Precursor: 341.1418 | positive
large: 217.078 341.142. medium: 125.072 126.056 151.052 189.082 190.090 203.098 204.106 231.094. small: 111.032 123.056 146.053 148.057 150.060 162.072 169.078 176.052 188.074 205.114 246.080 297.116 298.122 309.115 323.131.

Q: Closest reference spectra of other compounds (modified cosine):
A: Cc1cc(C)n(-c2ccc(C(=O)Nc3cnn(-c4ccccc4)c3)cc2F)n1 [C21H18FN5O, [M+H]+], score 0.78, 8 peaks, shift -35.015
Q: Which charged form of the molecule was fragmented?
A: [M+H]+
Q: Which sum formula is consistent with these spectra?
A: C18H17FN4O2
Q: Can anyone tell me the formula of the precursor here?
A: C18H18FN4O2+
Q: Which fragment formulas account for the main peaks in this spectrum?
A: 217.078 C12H10FN2O+; 203.098 C12H12FN2+; 190.090 C11H11FN2+; 189.082 C11H10FN2+; 151.052 C7H7N2O2+
Q: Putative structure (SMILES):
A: COc1ccncc1NC(=O)c1ccc(-n2nc(C)cc2C)c(F)c1
Q: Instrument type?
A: Bruker timsTOF Pro 2
Q: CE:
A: 40 eV
Q: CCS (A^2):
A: 192.0
